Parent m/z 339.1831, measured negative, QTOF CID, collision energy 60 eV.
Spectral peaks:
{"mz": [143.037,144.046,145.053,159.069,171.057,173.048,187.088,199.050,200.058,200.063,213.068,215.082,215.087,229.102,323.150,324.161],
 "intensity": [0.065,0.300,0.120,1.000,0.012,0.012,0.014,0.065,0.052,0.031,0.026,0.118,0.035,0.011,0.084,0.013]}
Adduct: [M-H]-
Formula: C19H24N4O2
Smiles: CCN(Cc1cnn(CC)c1)C(=O)c1ccc2c(c1)C(C)(C)C(=O)N2
